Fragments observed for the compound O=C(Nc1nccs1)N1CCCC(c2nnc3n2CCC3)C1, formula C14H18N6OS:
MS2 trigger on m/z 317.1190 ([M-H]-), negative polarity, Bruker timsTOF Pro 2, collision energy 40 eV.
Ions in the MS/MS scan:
M/Z	Relative intensity	annotation
259.132	1.000
99.002	0.229	C3H3N2S-
317.122	0.085
97.994	0.057	C3H2N2S-
122.071	0.021	C6H8N3-
Ion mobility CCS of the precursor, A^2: 173.4
